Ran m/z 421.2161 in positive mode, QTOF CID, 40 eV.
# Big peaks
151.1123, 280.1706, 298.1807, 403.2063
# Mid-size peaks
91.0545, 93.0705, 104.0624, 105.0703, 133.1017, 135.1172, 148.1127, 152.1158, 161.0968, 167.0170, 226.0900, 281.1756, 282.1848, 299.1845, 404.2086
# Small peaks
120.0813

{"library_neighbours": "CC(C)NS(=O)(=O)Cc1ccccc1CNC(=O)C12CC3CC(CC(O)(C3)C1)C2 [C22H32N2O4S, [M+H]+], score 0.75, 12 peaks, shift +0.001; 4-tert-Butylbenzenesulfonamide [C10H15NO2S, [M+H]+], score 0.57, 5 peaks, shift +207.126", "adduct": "[M+H]+", "neutral_mass": "420.2083", "formula": "C22H32N2O4S", "fragments": "403.2063 C22H31N2O3S+, 298.1807 C19H24NO2+, 280.1706 C19H22NO+, 226.0900 C11H16NO2S+, 161.0968 C11H13O+, 151.1123 C10H15O+, 133.1017 C10H13+, 105.0703 C8H9+", "diagnostic_ions": "91.0545 = benzyl/tropylium", "smiles": "CC(C)NS(=O)(=O)Cc1ccc(CNC(=O)C23CC4CC(CC(O)(C4)C2)C3)cc1"}
